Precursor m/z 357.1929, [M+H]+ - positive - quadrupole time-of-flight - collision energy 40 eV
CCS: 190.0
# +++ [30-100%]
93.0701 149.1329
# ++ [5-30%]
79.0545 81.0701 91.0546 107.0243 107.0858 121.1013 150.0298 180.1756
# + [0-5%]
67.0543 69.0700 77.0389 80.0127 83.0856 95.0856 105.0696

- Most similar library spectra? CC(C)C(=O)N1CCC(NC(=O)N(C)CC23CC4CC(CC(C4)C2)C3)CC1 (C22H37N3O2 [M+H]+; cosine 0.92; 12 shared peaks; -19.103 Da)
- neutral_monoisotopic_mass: 356.1848
- Formula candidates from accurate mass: C12H24N10OS (+0.3 ppm), C19H24N4O3 (+2.2 ppm), C15H28F3N2O2P (+4.4 ppm), C13H25N8O2P (+5.1 ppm), C16H28N4O3S (-7.3 ppm); 50 CHNOPSFCl formulas within 10 ppm
- Molecular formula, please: C19H24N4O3
- Key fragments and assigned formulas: 149.1329 C11H17+, 121.1013 C9H13+, 107.0858 C8H11+, 93.0701 C7H9+, 81.0701 C6H9+
- Annotated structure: CN(CC12CC3CC(CC(C3)C1)C2)C(=O)Cn1c(=O)[nH]cc(C#N)c1=O
